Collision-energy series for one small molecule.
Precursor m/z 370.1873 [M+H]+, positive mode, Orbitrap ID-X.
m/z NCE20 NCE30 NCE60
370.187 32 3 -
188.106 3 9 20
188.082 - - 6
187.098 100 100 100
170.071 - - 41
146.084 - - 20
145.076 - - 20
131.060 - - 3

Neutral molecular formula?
C19H23N5O3
Into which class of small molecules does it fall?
Diazanaphthalenes / Benzodiazines
Proposed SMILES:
COc1cc(NCc2ccc3nc(N)nc(N)c3c2C)cc(OC)c1OC
Q: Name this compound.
trimetrexate
